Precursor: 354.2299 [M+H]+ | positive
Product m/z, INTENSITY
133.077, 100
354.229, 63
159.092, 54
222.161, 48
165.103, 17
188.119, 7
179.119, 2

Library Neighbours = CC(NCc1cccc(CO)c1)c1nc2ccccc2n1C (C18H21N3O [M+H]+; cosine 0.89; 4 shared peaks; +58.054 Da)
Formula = C20H27N5O
Precursor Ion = C20H28N5O+
Fragments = 222.161 C12H20N3O+; 188.119 C11H14N3+; 165.103 C9H13N2O+; 159.092 C10H11N2+; 133.077 C8H9N2+
Groups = secondary amine, benzene ring, imidazole, pyrazole
Smiles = CC(NCC1CCCOC1c1ccnn1C)c1nc2ccccc2n1C
Instrument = Bruker timsTOF Pro 2
Collision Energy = 20 eV
Ccs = 183.6
